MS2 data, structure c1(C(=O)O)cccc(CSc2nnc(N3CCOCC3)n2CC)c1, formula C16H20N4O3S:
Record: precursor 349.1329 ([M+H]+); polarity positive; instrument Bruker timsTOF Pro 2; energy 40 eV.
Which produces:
BEGIN PEAKS
107.0497 / 3 <C7H7O+>
119.0497 / 5 <C8H7O+>
129.0361 / 4
135.0449 / 100 <C8H7O2+>
149.0059 / 5 <C8H5OS+>
151.0990 / 5 <C7H11N4+>
155.0395 / 5 <C5H7N4S+>
156.0466 / 4
156.0592 / 7
157.0597 / 20
169.0549 / 21 <C6H9N4S+>
181.1088 / 9 <C8H13N4O+>
183.0706 / 4 <C7H11N4S+>
184.0786 / 7
185.0496 / 8 <C6H9N4OS+>
186.0576 / 5
212.0732 / 5
214.0890 / 14
303.0921 / 3 <C14H15N4O2S+>
331.1223 / 6 <C16H19N4O2S+>
END PEAKS
Collision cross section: 174.0
